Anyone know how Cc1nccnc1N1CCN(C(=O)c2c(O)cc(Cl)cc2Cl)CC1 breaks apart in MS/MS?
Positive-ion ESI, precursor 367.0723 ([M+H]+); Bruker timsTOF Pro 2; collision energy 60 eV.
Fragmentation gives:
83.061, 63 C4H7N2+; 85.077, 76 C4H9N2+; 93.045, 139 C5H5N2+; 95.061, 427 C5H7N2+; 96.069, 293 C5H8N2+; 107.061, 59 C6H7N2+; 109.064, 37; 109.077, 267; 110.072, 105 C5H8N3+; 119.061, 61 C7H7N2+; 122.072, 94 C6H8N3+; 123.080, 33; 132.961, 250 C5H3Cl2+; 134.072, 54 C7H8N3+; 136.088, 1000 C7H10N3+; 164.106, 31; 179.130, 182 C9H15N4+; 188.951, 316 C7H3Cl2O2+
Collision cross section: 177.5
